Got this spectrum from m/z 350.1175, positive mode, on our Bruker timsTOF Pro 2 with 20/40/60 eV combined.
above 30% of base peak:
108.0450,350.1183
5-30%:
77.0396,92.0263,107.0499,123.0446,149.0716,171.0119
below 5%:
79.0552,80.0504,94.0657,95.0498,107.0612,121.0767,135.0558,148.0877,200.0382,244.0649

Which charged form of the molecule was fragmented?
[M+H]+
What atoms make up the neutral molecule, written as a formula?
C16H19N3O4S
Propose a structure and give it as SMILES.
COc1ccc(S(=O)(=O)N2CC(NC(=O)c3cccn3C)C2)cc1
